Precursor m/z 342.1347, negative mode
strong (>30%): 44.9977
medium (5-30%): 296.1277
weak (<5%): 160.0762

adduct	[M+HCOO]-
formula	C18H19NO3
precursor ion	C19H20NO5-
smiles	COc1ccc(C(O)CNC(=O)C=Cc2ccccc2)cc1
name	(-)-aegeline
instrument	Orbitrap ID-X
collision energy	stepped or merged NCE 15/20/60
